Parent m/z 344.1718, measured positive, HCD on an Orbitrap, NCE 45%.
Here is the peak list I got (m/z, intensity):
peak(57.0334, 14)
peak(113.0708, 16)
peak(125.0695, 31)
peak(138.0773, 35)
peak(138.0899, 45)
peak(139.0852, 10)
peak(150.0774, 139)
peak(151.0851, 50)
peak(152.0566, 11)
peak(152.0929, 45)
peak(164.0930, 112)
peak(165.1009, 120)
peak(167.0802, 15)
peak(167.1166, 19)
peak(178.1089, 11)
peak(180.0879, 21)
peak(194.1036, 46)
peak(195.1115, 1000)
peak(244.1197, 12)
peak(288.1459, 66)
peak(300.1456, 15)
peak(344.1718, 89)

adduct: [M+H]+
formula: C17H21N5O3
smiles: c1(N)nc(COc2ccc(C(=O)CC)cc2)nc(N2CCOCC2)n1
